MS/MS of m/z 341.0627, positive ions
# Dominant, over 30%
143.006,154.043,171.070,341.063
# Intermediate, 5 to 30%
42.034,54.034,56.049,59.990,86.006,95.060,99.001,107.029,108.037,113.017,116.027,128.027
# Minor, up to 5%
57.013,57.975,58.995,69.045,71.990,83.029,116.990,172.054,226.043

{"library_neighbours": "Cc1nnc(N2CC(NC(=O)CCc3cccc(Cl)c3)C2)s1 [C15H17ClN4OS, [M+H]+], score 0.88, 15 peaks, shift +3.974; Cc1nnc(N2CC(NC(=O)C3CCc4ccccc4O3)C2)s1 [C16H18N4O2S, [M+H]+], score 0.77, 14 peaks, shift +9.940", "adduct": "[M+H]+", "candidate_formulas": "C12H16ClF2N2O3P (-0.3 ppm), C14H14ClFN4OS (-2.0 ppm), C9H11F3N6O3S (-3.3 ppm), C14H11ClF2N4O2 (+4.6 ppm), C13H12F4O6 (-4.6 ppm); 58 CHNOPSFCl formulas within 5 ppm", "formula": "C14H14ClFN4OS", "groups": "amide; benzene ring; aryl fluoride; aryl chloride", "smiles": "Cc1nnc(N2CC(NC(=O)Cc3c(F)cccc3Cl)C2)s1", "name": "2-(2-Chloro-6-fluorophenyl)-N-[1-(5-methyl-1,3,4-thiadiazol-2-yl)azetidin-3-yl]acetamide", "instrument": "Orbitrap ID-X, MSn scans merged into one pseudo-MS2", "collision_energy": "stepped or merged NCE 20/40/45/60"}
